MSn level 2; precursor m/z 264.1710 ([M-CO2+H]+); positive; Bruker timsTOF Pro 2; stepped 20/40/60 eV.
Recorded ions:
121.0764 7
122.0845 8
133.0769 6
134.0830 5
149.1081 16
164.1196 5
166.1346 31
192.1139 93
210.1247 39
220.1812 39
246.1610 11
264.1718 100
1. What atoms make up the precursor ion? C14H22N3O2+
2. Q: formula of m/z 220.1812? C13H22N3+
3. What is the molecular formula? C15H21N3O4
4. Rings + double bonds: 7
5. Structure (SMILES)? Cc1nc(C2CCN(C(=O)OCC3CC3)CC2)[nH]c1C(=O)O
